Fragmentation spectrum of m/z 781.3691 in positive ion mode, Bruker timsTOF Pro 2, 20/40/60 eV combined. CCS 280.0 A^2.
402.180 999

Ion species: [2M+Na]+. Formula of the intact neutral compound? C22H25N3O3. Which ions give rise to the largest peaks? 402.180 C22H25N3NaO3+.
